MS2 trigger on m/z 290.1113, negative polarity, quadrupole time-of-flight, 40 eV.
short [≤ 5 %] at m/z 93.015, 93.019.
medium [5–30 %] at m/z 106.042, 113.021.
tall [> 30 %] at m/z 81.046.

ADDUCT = [M-H]-
CANDIDATE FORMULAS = C15H15F2N3O (+0.9 ppm), C9H17N5O6 (+2.4 ppm), C10H21F3NO3P (-8.7 ppm); 25 CHNOPSFCl formulas within 10 ppm
FORMULA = C15H15F2N3O
FRAGMENTS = 113.021 C6H3F2-; 93.015 C6H2F-
NAME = N-[cyclopropyl(2,5-difluorophenyl)methyl]-5-methyl-1H-pyrazole-4-carboxamide
SMILES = Cc1[nH]ncc1C(=O)NC(c1cc(F)ccc1F)C1CC1
